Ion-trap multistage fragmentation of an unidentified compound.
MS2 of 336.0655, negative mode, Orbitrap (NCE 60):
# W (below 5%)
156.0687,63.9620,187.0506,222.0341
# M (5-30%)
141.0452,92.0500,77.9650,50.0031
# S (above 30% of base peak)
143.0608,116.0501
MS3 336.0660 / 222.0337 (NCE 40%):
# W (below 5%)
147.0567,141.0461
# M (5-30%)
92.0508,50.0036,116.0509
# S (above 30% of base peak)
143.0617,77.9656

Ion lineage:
C14H14N3O5S-, minus C5H6O3 gives C9H8N3O2S-
What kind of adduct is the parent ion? [M-H]-
Write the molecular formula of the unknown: C14H15N3O5S
Give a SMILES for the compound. C(=O)(O)C1(NS(=O)(=O)c2cnn(-c3ccccc3)c2)CCOC1
